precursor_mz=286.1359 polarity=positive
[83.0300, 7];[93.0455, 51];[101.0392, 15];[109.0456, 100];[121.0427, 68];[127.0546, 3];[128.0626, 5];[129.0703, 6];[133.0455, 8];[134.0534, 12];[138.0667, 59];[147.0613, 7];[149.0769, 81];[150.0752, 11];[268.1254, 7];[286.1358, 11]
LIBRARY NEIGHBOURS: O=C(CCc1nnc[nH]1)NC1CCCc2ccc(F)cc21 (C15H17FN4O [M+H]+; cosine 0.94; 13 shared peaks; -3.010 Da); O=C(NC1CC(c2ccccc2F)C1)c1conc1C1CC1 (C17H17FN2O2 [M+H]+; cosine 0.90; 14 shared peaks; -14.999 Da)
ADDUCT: [M+H]+
FORMULA: C16H16FN3O
FRAGMENTS: 149.0769 C10H10F+, 138.0667 C6H8N3O+, 109.0456 C7H6F+
GROUPS: amide, benzene ring, aryl fluoride
SMILES: Cc1cnc(C(=O)NCC2(c3ccc(F)cc3)CC2)cn1
NAME: N-{[1-(4-fluorophenyl)cyclopropyl]methyl}-5-methylpyrazine-2-carboxamide
INSTRUMENT: Bruker timsTOF Pro 2
COLLISION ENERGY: stepped 20/40/60 eV
CCS: 165.0
